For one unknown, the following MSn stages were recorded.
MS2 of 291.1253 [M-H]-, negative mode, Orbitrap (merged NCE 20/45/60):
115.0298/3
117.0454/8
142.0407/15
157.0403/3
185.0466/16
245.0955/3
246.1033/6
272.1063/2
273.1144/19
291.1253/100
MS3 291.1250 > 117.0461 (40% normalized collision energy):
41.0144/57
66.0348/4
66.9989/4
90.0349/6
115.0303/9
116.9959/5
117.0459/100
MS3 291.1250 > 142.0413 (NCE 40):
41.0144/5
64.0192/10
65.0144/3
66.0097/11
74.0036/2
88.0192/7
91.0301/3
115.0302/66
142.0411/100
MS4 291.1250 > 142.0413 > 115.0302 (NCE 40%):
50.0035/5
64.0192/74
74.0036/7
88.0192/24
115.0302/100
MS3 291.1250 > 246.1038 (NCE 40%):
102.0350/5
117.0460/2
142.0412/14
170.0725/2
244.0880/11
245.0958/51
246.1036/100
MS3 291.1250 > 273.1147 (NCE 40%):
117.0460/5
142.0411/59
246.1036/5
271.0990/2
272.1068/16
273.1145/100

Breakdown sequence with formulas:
C17H15N4O- -(C9H11NO)-> C8H4N3- -(CHN)-> C7H3N2-
C17H15N4O- -(CH3NO)-> C16H12N3-
C17H15N4O- -(H2O)-> C17H13N4-
- Which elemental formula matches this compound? C17H16N4O
- Best-matching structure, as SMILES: c1c(C)cc(C)cc1C(=O)Nc1ccccc1-c1ncn[nH]1
